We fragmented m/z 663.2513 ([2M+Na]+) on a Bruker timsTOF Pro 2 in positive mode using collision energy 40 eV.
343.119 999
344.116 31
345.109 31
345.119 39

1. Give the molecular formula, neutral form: C15H20N4O2S
